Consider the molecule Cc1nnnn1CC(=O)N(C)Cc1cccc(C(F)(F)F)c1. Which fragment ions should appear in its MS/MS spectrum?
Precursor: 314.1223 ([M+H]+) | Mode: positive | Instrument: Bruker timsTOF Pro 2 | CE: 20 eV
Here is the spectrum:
mz,intensity,formula
154.047,44,C8H6F2N+
159.042,861,C8H6F3+
188.068,56,C9H9F3N+
195.073,23,
202.085,95,C10H11F3N+
225.084,28,
230.079,568,C11H11F3NO+
245.090,36,
271.106,499,
273.096,67,
294.117,158,C13H14F2N5O+
314.123,999,C13H15F3N5O+
CCS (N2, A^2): 170.2
